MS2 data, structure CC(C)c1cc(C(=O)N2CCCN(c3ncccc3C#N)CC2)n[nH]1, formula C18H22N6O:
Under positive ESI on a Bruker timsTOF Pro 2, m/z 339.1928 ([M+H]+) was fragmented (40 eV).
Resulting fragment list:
> 30 %: 137.0716 [C7H9N2O+] | 5–30 %: 160.0875 [C9H10N3+] 203.1296 [C11H15N4+] | ≤ 5 %: 122.0477 132.0555 [C7H6N3+] 136.0872 [C7H10N3+] 146.0716 [C8H8N3+] 194.1292 [C10H16N3O+]
